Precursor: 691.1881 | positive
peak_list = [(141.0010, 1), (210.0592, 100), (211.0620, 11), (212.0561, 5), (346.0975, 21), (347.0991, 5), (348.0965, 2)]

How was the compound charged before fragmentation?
[2M+H]+
What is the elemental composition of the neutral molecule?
C15H15N5O3S
Q: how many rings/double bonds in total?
11
Structural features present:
sulfonamide; benzene ring; pyrrolidine; pyrazole
SMILES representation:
O=S(=O)(c1ccccc1)N1CCCC1c1nc(-c2cc[nH]n2)no1
MS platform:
Bruker timsTOF Pro 2
Energy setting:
40 eV
CCS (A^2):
257.3
